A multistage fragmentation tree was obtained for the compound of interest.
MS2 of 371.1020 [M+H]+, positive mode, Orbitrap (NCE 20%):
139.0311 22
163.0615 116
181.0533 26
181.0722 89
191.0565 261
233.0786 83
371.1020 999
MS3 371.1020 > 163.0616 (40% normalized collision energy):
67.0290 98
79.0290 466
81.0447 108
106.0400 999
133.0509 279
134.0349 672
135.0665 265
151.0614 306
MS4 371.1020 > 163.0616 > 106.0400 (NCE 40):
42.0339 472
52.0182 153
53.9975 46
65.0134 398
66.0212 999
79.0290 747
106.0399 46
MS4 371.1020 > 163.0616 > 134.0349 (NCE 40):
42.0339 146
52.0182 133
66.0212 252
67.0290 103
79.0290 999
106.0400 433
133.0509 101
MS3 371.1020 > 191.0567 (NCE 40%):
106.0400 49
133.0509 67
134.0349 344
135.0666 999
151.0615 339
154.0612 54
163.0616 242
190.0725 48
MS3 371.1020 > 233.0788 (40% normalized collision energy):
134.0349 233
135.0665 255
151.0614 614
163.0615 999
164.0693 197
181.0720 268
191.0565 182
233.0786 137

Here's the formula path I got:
C17H16ClN6O2+ -(C10H9ClN2O)-> C7H7N4O+ -(C2H3NO)-> C5H4N3+
C17H16ClN6O2+ -(C10H9ClN2O)-> C7H7N4O+ -(CH3N)-> C6H4N3O+
C17H16ClN6O2+ -(C8H7Cl)-> C9H9N6O2+
{"formula": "C17H15ClN6O2", "smiles": "Cn1cnc2ncn(Cc3nc(CCc4ccc(Cl)cc4)no3)c(=O)c21"}
